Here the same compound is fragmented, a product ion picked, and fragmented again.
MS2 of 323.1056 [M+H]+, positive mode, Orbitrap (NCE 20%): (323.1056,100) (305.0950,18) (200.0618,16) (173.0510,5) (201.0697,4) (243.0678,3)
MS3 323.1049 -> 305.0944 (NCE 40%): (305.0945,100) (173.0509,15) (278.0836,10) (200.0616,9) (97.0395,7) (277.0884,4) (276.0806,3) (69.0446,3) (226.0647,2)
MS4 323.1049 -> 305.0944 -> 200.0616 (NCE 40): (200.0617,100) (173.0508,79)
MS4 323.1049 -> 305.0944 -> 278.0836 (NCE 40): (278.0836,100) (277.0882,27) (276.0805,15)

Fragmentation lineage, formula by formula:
C16H12FN6O+ -(H2O)-> C16H10FN6+ -(C5H3N3)-> C11H7FN3+
C16H12FN6O+ -(H2O)-> C16H10FN6+ -(CHN)-> C15H9FN5+
FORMULA: C16H11FN6O
SMILES: O=C(NNc1nc2cc(F)ccc2n2cccc12)c1cnccn1
